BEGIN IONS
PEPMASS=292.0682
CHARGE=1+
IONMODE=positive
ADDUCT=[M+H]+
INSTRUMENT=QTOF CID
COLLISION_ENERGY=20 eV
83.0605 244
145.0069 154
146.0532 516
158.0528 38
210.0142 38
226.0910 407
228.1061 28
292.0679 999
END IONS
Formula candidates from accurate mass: C13H19Cl2NS (-2.1 ppm), C9H11F2N5O2S (+2.7 ppm), C7H15ClFN3O6 (-8.3 ppm), C13H13ClF3NO (-9.8 ppm); 47 CHNOPSFCl formulas within 10 ppm
Formula: C9H11F2N5O2S
What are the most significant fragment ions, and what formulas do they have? 210.0142 C5H6F2N3O2S+; 146.0532 C5H6F2N3+; 145.0069 C4H5N2O2S+; 83.0605 C4H7N2+
Substructure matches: sulfonamide; pyrazole
Q: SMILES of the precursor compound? Cn1cc(S(=O)(=O)Nc2ccn(CC(F)F)n2)cn1
